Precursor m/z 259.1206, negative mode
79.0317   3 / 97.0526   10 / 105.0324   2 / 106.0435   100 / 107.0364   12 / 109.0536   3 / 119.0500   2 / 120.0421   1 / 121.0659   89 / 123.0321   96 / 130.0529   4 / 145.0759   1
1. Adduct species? [M-H]-
2. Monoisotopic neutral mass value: 260.1273
3. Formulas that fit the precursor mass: C8H19F3N4S (-1.4 ppm), C13H16N4O2 (+2.1 ppm), C11H21N2O3P (-4.2 ppm), C8H16F4N4O (+7.1 ppm), C12H20O6 (+7.3 ppm); 11 CHNOPSFCl formulas within 10 ppm
4. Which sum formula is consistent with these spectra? C13H16N4O2
5. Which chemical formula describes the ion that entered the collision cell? C13H15N4O2-
6. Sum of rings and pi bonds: 8
7. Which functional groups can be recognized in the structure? amide; benzene ring
8. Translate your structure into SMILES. CCc1ccc(OCC(=O)Nc2n[nH]c(C)n2)cc1
9. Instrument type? Bruker timsTOF Pro 2
10. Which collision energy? 60 eV
11. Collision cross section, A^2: 167.4
